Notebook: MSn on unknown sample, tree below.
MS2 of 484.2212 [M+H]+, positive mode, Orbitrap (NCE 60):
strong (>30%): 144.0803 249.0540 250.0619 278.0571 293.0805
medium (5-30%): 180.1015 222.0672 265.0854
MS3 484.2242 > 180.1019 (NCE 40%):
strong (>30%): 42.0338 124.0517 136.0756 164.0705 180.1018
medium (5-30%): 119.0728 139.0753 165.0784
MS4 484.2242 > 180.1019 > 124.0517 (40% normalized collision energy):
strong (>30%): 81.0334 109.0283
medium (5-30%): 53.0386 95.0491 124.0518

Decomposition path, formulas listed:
C29H30N3O4+ -(C19H16N2O2)-> C10H14NO2+ -(C3H6N)-> C7H8O2+
Q: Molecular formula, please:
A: C29H29N3O4
Q: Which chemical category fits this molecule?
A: Isoquinolines and derivatives / Isoquinolones and derivatives
Q: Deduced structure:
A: COc1ccc(C2C(C(=O)NCCc3c[nH]c4ccccc34)c3ccccc3C(=O)N2C)cc1OC
